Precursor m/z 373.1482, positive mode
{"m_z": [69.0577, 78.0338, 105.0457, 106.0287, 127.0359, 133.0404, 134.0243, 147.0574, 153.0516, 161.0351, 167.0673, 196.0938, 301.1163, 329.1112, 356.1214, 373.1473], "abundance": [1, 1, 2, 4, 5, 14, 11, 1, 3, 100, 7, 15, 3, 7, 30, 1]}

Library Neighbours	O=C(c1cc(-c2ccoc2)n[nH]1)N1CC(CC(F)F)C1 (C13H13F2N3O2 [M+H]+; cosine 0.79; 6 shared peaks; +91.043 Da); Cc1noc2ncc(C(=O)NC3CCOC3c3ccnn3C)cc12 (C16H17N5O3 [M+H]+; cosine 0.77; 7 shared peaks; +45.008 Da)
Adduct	[M+H]+
Candidate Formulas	C12H23F6N2O2P (+2.1 ppm), C19H18F2N4O2 (+3.1 ppm), C10H24N6O7S (-4.8 ppm); 100 CHNOPSFCl formulas within 10 ppm
Formula	C19H18F2N4O2
Fragments	356.1214 C19H16F2N3O2+, 329.1112 C18H15F2N2O2+, 196.0938 C11H12F2N+, 167.0673 C10H9F2+, 161.0351 C8H5N2O2+
Neutral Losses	H3N (ammonia) to 356.1214
Smiles	Cc1noc2ncc(C(=O)NC3CNCCC3c3ccc(F)c(F)c3)cc12
Instrument	Bruker timsTOF Pro 2
Collision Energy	40 eV
Ccs	189.3
